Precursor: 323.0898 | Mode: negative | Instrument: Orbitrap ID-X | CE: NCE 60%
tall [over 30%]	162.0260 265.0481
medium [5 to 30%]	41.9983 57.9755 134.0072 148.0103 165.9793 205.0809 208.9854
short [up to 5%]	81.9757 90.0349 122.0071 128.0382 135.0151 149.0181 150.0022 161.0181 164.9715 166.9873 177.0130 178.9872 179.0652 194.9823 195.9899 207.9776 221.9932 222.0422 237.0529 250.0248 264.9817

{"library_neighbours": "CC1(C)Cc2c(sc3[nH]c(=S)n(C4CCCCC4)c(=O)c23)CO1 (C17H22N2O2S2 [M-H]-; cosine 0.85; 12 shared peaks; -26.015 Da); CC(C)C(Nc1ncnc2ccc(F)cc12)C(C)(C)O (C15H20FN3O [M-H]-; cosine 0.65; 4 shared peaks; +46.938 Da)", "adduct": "[M-H]-", "formula": "C15H20N2O2S2", "fragments": "265.0481 C12H13N2OS2-; 208.9854 C8H5N2OS2-; 41.9983 CNO-", "smiles": "CC(C)Cn1c(=S)[nH]c2sc3c(c2c1=O)CC(C)(C)OC3"}
